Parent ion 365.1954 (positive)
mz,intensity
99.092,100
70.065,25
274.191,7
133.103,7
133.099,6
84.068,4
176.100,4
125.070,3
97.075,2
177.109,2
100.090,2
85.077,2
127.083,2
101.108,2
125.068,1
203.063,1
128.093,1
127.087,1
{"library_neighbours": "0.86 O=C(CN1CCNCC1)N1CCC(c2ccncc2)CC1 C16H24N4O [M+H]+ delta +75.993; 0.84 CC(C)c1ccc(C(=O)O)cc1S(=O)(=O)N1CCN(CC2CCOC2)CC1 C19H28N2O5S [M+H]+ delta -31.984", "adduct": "[M+Na]+", "neutral_mass": "342.2056", "candidate_formulas": "C19H26N4O2 (+1.8 ppm), C16H30N4O2S (-8.1 ppm), C16H27F5N2 (-9.5 ppm); 34 CHNOPSFCl formulas within 10 ppm", "formula": "C19H26N4O2", "fragments": "274.191 C16H24N3O+, 99.092 C5H11N2+, 70.065 C4H8N+", "smiles": "c1(C)cc(C)cc(CCNC(=O)N2CCN(Cc3ccon3)CC2)c1", "instrument": "Bruker timsTOF Pro 2", "collision_energy": "40 eV", "ccs": "172.9"}
